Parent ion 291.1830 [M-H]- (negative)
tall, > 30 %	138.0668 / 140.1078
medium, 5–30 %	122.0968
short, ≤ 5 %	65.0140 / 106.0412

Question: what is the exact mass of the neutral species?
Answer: 292.1899
Question: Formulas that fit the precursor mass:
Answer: C8H24N10S (-1.1 ppm), C15H24N4O2 (+1.2 ppm), C15H32OS2 (+2.8 ppm), C10H25ClN8 (+4.1 ppm), C14H28O6 (+5.8 ppm); 10 CHNOPSFCl formulas within 10 ppm
Question: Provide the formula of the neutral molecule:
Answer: C15H24N4O2
Question: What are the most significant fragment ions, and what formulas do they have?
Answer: 140.1078 C8H14NO-, 138.0668 C6H8N3O-, 122.0968 C8H12N-
Question: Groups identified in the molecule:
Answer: amide, methoxy, pyrimidine
Question: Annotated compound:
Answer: N-cyclohexyl-3-[(2-methoxy-6-methylpyrimidin-4-yl)amino]propanamide
Question: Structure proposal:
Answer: COc1nc(C)cc(NCCC(=O)NC2CCCCC2)n1
Question: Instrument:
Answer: Bruker timsTOF Pro 2
Question: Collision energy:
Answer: 40 eV
Question: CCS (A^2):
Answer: 175.0
